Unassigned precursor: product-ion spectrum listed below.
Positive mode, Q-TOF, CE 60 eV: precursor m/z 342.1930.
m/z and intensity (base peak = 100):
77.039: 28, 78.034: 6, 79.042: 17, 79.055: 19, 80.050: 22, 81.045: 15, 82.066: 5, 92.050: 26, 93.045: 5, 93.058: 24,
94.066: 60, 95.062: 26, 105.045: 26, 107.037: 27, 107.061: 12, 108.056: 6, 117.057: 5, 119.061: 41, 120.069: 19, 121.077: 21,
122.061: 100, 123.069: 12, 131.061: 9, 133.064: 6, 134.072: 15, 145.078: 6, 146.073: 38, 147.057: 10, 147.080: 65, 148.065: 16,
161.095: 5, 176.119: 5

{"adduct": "[M+H]+", "neutral_mass": "341.1852", "precursor_ion": "C18H24N5O2+", "fragments": "146.073 C8H8N3+; 122.061 C7H8NO+; 119.061 C7H7N2+; 94.066 C6H8N+; 77.039 C6H5+", "formula": "C18H23N5O2", "rdbe": "10", "groups": "lactam, methoxy, secondary amine, pyridine, pyrazole", "smiles": "COc1cccc(CNC2CC(=O)N(C3CC3)C2c2ccnn2C)n1"}
